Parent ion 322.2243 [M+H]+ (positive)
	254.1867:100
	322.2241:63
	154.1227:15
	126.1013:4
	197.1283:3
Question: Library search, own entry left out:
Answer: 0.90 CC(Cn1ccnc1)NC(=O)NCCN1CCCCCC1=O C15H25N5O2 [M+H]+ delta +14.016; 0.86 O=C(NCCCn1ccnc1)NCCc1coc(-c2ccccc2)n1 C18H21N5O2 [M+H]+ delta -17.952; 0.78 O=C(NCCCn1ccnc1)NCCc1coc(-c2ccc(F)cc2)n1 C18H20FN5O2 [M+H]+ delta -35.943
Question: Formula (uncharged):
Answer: C16H27N5O2
Question: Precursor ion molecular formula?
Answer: C16H28N5O2+
Question: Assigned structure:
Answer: CC(Cn1ccnc1)NC(=O)NCCCN1CCCCCC1=O
Question: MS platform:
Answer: Bruker timsTOF Pro 2
Question: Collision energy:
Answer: 20 eV
Question: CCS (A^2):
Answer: 174.5
